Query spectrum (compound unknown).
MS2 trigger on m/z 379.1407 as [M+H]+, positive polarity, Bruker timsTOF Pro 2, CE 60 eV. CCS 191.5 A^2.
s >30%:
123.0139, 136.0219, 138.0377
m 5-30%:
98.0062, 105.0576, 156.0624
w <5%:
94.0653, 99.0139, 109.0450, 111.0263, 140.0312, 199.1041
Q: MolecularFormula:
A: C18H20F2N4OS
Q: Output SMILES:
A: O=C(NC(c1nccs1)C1CC1)N1CCN(c2cc(F)ccc2F)CC1
Q: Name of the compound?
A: N-[cyclopropyl(1,3-thiazol-2-yl)methyl]-4-(2,5-difluorophenyl)piperazine-1-carboxamide
